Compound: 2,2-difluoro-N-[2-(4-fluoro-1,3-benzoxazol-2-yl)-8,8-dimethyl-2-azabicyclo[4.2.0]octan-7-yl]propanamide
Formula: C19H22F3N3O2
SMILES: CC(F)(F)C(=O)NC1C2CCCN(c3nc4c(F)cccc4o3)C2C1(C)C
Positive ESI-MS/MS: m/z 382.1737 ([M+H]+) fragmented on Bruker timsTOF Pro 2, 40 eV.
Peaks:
273.141 (100), 165.047 (42), 121.102 (38), 93.071 (35), 382.175 (27, C19H23F3N3O2+), 153.047 (18), 219.093 (12, C12H12FN2O+), 205.078 (8), 79.055 (8), 191.063 (6), 77.040 (6, C3H6FO+), 91.055 (6), 105.071 (5), 245.109 (5), 218.085 (4, C12H11FN2O+), 178.067 (4), 217.078 (4), 258.116 (4, C15H15FN2O+), 147.105 (4, C7H14FNO+), 136.113 (3, C9H14N+)
